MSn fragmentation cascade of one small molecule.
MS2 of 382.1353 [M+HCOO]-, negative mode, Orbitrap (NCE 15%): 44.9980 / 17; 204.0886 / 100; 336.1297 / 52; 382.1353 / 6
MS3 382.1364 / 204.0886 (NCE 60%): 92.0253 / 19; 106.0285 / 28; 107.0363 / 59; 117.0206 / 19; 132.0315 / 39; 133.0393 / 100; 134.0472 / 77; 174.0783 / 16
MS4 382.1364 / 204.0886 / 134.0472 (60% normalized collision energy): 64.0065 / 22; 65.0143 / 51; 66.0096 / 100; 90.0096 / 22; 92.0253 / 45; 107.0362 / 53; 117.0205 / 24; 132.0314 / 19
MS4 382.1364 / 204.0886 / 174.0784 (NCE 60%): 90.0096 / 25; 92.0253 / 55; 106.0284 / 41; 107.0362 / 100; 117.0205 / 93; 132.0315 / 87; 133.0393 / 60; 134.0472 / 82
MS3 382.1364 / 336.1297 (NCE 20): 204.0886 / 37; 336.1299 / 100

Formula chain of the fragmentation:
C15H20N5O7-, minus C6H10O6 gives C9H10N5O-, minus C4H6O gives C5H4N5-
C15H20N5O7-, minus C6H10O6 gives C9H10N5O-, minus CH2O gives C8H8N5-
C15H20N5O7-, minus CH2O2 gives C14H18N5O5-
- What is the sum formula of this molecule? C14H19N5O5
- What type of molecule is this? Nucleosides, nucleotides, and analogues / Purine nucleosides
- Structure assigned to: Tecadenoson
- Annotation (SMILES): OCC1OC(n2cnc3c(NC4CCOC4)ncnc32)C(O)C1O
